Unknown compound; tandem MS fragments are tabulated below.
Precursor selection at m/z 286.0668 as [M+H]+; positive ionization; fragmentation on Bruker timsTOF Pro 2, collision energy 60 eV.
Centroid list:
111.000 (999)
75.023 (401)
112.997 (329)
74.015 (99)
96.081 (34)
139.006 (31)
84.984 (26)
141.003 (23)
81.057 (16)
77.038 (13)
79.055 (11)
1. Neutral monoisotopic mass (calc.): 285.0590
2. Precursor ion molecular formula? C13H17ClNO2S+
3. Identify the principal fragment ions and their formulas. 111.000 C6H4Cl+; 75.023 C6H3+; 74.015 C6H2+
4. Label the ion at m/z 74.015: C6H2+
5. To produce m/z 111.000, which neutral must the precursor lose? C7H13NO2S
6. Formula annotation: C13H16ClNO2S
7. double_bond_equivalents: 6
8. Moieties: sulfonamide; benzene ring; aryl chloride
9. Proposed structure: CC1=C(C)CN(S(=O)(=O)c2ccc(Cl)cc2)CC1
